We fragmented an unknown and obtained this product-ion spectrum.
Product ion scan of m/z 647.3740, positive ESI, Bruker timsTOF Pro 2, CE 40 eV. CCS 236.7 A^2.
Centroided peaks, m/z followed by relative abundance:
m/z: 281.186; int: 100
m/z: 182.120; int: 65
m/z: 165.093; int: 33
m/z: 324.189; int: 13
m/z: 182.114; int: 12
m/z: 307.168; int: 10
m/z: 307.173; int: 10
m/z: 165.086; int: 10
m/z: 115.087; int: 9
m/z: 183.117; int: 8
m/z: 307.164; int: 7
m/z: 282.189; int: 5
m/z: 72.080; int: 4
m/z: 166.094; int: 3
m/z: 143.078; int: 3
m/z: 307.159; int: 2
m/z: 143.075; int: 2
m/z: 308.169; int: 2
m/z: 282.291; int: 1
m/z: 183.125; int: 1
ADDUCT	[2M+H]+
FORMULA	C16H25N3O4
SMILES	COc1ccc(CCNC(=O)C(NC(N)=O)C(C)C)cc1OC
NAME	(2S)-2-(carbamoylamino)-N-[2-(3,4-dimethoxyphenyl)ethyl]-3-methylbutanamide
